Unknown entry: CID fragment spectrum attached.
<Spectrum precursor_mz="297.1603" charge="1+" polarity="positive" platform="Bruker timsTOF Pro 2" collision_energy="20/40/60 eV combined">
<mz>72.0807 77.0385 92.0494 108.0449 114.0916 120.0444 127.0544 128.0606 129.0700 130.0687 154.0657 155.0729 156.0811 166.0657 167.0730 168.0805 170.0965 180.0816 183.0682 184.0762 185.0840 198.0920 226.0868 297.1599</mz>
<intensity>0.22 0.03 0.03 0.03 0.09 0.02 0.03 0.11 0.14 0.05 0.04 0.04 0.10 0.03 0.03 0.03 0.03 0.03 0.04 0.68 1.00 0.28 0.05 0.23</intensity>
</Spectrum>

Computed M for [M+H]+: 297.1603 - 1.0073 = 296.1530
Candidate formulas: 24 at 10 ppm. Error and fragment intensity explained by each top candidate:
C9H22FN6O2P +1.5 ppm, 88%
C18H20N2O2 +1.8 ppm, 95%
C11H17FN8O +7.1 ppm, 92%
best_formula=C18H20N2O2 ppm_error=+1.8 rdbe=10
How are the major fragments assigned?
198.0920 C13H12NO+, loss of C5H9NO
185.0840 C12H11NO+, loss of C6H10NO
184.0762 C12H10NO+, loss of C6H11NO
156.0811 C11H10N+, loss of C7H11NO2
72.0807 C4H10N+, loss of C14H11NO2
Structural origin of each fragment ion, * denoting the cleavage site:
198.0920 *COc1ccc(Nc2ccccc2)cc1
185.0840 *Oc1ccc(Nc2ccccc2)cc1
184.0762 *Oc1ccc(Nc2ccccc2)cc1
72.0807 *N1CCCC1
Name: 2-[4-(phenylamino)phenoxy]-1-(pyrrolidin-1-yl)ethan-1-one; Formula: C18H20N2O2; SMILES: c1cc(Nc2ccccc2)ccc1OCC(=O)N1CCCC1
